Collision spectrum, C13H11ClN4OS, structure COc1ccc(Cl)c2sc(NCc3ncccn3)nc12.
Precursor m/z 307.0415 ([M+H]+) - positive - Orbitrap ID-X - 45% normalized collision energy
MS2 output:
peak_list = {108.055: (396, "C5H6N3+"), 127.018: 155, 184.993: (999, "C7H6ClN2S+"), 185.977: (653, "C7H5ClNOS+"), 187.993: 540, 212.988: (495, "C8H6ClN2OS+"), 213.996: (316, "C8H7ClN2OS+"), 227.004: (200, "C9H8ClN2OS+"), 227.051: 145, 274.991: (552, "C12H6ClN3OS+"), 292.018: (624, "C12H9ClN4OS+"), 307.041: (587, "C13H12ClN4OS+")}
